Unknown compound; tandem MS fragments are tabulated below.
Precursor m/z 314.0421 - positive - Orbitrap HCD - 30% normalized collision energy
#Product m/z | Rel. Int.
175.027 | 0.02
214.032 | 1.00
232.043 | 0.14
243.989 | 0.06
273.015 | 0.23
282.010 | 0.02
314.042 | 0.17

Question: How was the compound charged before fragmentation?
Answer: [M+H]+
Question: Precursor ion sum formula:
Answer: C15H12N3OS2+
Question: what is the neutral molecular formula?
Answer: C15H11N3OS2
Question: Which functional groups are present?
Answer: thioether; benzene ring; thiophene; pyrimidine
Question: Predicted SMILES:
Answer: CC1=Nn2c(nc3scc(-c4ccccc4)c3c2=O)SC1
